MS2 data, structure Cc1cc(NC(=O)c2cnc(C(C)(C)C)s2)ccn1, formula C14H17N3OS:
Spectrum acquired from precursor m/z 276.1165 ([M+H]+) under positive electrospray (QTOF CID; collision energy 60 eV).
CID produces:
strong (>30%): 83.9905 [C3H2NS+]
medium (5-30%): 109.0766 [C6H9N2+] 110.0606 125.0294 [C6H7NS+] 140.0536 [C7H10NS+]
weak (<5%): 82.0650 94.0295 96.0818 98.0192 107.0737 135.0556 [C7H7N2O+]
Collision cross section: 173.0
